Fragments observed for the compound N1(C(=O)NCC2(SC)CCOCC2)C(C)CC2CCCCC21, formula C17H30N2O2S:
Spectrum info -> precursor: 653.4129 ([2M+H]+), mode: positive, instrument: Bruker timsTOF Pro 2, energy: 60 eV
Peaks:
MZ: 81.069,97.064,123.117,140.140,145.070,166.123,183.152
Intensity: 12,8,17,3,6,100,4
annotation: C6H9+,C6H9O+,C9H15+,-,C7H13OS+,C10H16NO+,-
